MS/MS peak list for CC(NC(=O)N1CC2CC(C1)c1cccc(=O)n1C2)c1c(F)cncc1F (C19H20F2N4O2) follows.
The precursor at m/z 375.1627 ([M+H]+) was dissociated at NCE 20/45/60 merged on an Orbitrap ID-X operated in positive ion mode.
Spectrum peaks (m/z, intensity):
375.162 [100] = C19H21F2N4O2+,
217.097 [91] = C12H13N2O2+,
160.076 [67] = C10H10NO+,
189.102 [48] = C11H13N2O+,
148.076 [38] = C9H10NO+,
146.060 [36] = C9H8NO+,
44.049 [26] = C2H6N+,
191.118 [25] = C11H15N2O+,
174.091 [24] = C11H12NO+,
172.076 [12] = C11H10NO+,
133.052 [10]
